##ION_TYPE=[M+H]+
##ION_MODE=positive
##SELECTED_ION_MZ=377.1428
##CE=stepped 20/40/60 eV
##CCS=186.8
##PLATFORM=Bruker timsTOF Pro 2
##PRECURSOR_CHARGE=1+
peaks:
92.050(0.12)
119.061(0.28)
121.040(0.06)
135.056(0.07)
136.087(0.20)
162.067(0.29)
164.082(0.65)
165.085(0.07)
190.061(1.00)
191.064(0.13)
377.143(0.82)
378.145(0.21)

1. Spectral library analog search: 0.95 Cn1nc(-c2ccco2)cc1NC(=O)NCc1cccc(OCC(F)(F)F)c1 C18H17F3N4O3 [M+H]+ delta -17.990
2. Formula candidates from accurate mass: C21H26ClO2P (-1.0 ppm), C12H26ClFN4O4S (+2.1 ppm), C18H18F2N4O3 (+2.2 ppm), C12H20N6O8 (+3.4 ppm), C18H23F3O3S (+9.4 ppm); 118 CHNOPSFCl formulas within 10 ppm
3. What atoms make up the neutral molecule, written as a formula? C18H18F2N4O3
4. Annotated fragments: 190.061 C9H8N3O2+, 164.082 C8H10N3O+, 162.067 C8H8N3O+
5. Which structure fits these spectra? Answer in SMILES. c1c(CNC(=O)Nc2cc(-c3ccco3)nn2C)cccc1OCC(F)F
